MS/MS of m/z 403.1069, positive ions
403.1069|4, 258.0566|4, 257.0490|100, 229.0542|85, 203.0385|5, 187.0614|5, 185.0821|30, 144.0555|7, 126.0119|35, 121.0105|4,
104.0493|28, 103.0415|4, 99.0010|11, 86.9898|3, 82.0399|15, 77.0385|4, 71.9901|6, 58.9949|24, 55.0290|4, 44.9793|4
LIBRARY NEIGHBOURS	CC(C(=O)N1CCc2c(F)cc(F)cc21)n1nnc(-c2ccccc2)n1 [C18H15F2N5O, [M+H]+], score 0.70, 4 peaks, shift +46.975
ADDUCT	[M+H]+
CANDIDATE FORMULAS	C21H15ClN6O (+0.1 ppm), C15H20Cl2F4N4 (-1.2 ppm), C19H19FN4OS2 (+3.0 ppm), C19H14N8OS (-3.7 ppm), C19H20ClN4O2P (-4.0 ppm); 104 CHNOPSFCl formulas within 5 ppm
FORMULA	C19H14N8OS
GROUPS	thioether, benzene ring, pyrimidine
SMILES	O=c1cc(CSc2nnnn2-c2ccccc2)nc2nc(-c3ccccc3)[nH]n12
INSTRUMENT	Orbitrap ID-X, MSn scans merged into one pseudo-MS2
COLLISION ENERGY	merged NCE 15/20/40/60
